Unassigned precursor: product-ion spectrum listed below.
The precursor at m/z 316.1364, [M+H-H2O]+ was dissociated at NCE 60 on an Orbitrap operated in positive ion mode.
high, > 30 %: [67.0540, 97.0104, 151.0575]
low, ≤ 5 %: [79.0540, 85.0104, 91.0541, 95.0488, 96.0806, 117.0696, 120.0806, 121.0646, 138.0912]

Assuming [M+H-H2O]+, subtracting the adduct gives 316.1364 + 17.0033 = 333.1397 Da for the neutral.
Mass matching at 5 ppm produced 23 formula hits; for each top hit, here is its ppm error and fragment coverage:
C18H23NO3S -0.5 ppm, 100%
C12H24N5O2PS +2.6 ppm, 100%
C15H24FNO4S -4.0 ppm, 100%
C11H20FN7O2S +4.1 ppm, 100%
Rather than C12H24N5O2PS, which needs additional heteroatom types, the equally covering C18H23NO3S is selected (-0.5 ppm, RDBE 8).
The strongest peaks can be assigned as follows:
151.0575 C9H11S+, loss of C9H11NO2
97.0104 C5H5S+, loss of C13H17NO2
96.0806 C6H10N+, loss of C12H12O2S
79.0540 C6H7+, loss of C12H15NO2S
67.0540 C5H7+, loss of C13H15NO2S
For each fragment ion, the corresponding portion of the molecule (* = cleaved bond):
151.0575 *C1(c2cccs2)CCCC1
67.0540 *C1(*)CCCC1
It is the C18H23NO3S compound drawn as Cc1cc(C(O)CNC(=O)C2(c3cccs3)CCCC2)c(C)o1.
